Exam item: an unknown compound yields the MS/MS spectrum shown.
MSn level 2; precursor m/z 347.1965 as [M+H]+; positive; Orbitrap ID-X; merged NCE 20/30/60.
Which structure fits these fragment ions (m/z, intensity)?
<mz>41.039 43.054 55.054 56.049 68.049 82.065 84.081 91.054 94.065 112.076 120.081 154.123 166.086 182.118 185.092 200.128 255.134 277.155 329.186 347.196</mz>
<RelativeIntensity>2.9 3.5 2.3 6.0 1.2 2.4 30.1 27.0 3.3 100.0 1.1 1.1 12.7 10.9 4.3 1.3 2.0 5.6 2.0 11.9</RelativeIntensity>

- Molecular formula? C19H26N2O4
- Structure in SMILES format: CC(C)C(=O)N1CCC(C(=O)N(CC(=O)O)Cc2ccccc2)CC1
